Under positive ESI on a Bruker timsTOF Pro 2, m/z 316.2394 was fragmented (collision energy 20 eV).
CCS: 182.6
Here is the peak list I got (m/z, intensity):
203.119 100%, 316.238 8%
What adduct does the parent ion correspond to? [M+H]+
Anyone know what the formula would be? C19H29N3O
State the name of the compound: rac-N-[(1R,2R)-2-(2-methylpropyl)cyclopropyl]-4-[(pyridin-3-yl)methyl]piperidine-1-carboxamide
Proposed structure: CC(C)CC1CC1NC(=O)N1CCC(Cc2cccnc2)CC1
